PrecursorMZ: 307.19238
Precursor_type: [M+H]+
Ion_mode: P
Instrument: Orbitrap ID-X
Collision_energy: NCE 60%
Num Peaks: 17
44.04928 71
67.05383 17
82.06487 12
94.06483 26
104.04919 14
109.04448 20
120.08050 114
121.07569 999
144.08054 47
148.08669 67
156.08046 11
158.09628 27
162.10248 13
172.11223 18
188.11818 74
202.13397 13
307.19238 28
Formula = C19H22N4
Smiles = c1ccc(N2CC3CN(c4cc(C5CC5)ncn4)CC3C2)cc1
